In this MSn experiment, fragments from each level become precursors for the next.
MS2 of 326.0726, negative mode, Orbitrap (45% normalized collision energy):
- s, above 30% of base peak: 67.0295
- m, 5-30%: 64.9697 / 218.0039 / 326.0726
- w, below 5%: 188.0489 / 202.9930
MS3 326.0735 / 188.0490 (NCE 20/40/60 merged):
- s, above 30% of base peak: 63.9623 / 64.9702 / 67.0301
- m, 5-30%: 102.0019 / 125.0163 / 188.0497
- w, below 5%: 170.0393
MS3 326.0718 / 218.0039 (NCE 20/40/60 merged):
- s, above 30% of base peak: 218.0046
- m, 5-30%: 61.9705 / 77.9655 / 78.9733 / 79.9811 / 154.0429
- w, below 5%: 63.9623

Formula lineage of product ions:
C14H17ClN3O2S-, minus C6H8N2 gives C8H9ClNO2S-
{"adduct": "[M-H]-", "formula": "C14H18ClN3O2S", "smiles": "Cc1cc(S(=O)(=O)NCCCn2ccnc2)c(C)cc1Cl"}
